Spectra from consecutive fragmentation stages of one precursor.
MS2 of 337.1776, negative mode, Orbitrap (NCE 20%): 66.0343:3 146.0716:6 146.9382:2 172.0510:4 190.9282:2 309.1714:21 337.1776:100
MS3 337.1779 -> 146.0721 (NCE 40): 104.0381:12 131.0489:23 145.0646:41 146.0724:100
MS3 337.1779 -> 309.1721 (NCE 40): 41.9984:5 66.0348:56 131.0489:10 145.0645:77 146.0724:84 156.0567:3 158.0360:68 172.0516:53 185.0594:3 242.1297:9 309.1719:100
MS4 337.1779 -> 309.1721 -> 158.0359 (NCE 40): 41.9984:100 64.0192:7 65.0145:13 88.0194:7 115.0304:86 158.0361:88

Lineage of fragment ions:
C18H21N6O- -(N2)-> C18H21N4O-
Adduct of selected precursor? [M-H]-
Provide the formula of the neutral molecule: C18H22N6O
Can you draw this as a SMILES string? c1ccn(C(CC(C)C)C(=O)Nc2cccc(-n3nnnc3C)c2)c1
